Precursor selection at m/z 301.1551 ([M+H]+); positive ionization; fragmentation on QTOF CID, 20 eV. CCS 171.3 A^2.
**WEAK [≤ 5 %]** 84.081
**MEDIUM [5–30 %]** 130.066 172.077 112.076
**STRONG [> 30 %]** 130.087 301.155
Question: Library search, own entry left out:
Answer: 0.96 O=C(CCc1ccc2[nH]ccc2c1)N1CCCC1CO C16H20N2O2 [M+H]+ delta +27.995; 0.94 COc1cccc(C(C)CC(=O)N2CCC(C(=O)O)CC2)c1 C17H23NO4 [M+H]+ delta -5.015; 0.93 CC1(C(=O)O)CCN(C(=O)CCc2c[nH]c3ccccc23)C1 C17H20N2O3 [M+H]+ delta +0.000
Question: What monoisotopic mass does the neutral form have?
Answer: 300.1474
Question: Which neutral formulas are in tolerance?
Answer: C17H20N2O3 (+1.4 ppm), C11H22F2N2O5 (-6.2 ppm), C12H26FO5P (-7.9 ppm), C11H25ClN2O5 (+8.7 ppm); 33 CHNOPSFCl formulas within 10 ppm
Question: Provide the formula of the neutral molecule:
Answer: C17H20N2O3
Question: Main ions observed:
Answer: 172.077 C11H10NO+, 130.087 C6H12NO2+, 130.066 C9H8N+
Question: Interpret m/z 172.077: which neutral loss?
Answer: C6H11NO2
Question: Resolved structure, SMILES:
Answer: CC1(C(=O)O)CCN(C(=O)CCc2ccc3[nH]ccc3c2)C1
